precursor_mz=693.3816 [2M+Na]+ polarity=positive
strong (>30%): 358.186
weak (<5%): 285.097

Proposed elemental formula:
C16H25N5O3
Inferred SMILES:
Cc1cccc(NC(=O)CN(C)CC(=O)NC(=O)NC(C)(C)C)n1
Instrument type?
Bruker timsTOF Pro 2
Which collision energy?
20 eV
CCS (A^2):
257.9
